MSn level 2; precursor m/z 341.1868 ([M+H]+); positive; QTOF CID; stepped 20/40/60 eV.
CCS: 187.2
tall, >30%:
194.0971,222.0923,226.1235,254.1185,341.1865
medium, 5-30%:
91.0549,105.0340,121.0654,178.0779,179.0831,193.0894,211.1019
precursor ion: C20H25N2O3+
diagnostic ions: 91.0549 = benzyl/tropylium
formula: C20H24N2O3
rdbe: 10
groups: amide, methoxy, tertiary amine, benzene ring, morpholine
smiles: COC(C(=O)Nc1cccc(CN2CCOCC2)c1)c1ccccc1
name: 2-methoxy-N-{3-[(morpholin-4-yl)methyl]phenyl}-2-phenylacetamide
